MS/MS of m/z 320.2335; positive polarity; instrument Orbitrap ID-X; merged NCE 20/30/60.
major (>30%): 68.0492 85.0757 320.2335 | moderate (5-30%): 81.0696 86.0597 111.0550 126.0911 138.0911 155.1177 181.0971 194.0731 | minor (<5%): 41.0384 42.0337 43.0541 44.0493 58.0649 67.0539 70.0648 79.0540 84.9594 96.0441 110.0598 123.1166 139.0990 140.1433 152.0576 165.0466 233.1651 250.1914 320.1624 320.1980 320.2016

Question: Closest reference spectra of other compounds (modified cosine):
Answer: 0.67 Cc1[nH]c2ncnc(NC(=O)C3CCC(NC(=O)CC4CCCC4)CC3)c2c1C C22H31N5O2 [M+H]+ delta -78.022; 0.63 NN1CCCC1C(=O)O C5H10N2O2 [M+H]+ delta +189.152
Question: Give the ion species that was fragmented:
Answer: [M+H]+
Question: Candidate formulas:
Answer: C18H29N3O2 (+0.8 ppm), C11H29N9S (-1.4 ppm), C13H30ClN7 (+3.5 ppm), C17H34ClNO2 (-5.0 ppm); 6 CHNOPSFCl formulas within 5 ppm
Question: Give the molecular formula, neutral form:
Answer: C18H29N3O2
Question: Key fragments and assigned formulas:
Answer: 181.0971 C9H13N2O2+; 155.1177 C8H15N2O+; 138.0911 C8H12NO+; 126.0911 C7H12NO+; 111.0550 C5H7N2O+; 86.0597 C4H8NO+; 85.0757 C4H9N2+; 68.0492 C4H6N+
Question: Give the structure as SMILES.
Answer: CCCc1nc(C)c(CNC(=O)NC2CC2C2CCCCC2)o1
